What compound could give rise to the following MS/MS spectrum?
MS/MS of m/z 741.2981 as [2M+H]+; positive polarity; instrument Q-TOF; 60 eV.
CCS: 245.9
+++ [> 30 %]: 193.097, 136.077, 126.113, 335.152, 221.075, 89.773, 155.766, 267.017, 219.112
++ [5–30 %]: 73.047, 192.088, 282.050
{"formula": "C19H19FN4O3", "rdbe": "12", "smiles": "Cc1ccc(-c2noc(C(C)Nc3cccc(OCC(N)=O)c3)n2)cc1F"}
